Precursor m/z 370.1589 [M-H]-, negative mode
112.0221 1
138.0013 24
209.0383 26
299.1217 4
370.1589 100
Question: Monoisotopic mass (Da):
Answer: 371.1667
Question: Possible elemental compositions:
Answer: C12H21N9O5 (-1.0 ppm), C20H25N3O2S (-1.5 ppm), C18H19F2N7 (-2.2 ppm), C17H27Cl2N5 (+4.9 ppm); 35 CHNOPSFCl formulas within 5 ppm
Question: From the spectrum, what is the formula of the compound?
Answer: C20H25N3O2S
Question: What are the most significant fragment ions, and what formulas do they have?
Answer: 299.1217 C17H19N2OS-; 209.0383 C9H9N2O2S-; 138.0013 C6H4NOS-
Question: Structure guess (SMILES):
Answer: CCNC(=O)c1cc(NC(=O)N2CCCC2c2cccc(C)c2)c(C)s1
Question: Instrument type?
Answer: Orbitrap ID-X
Question: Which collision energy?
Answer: NCE 20
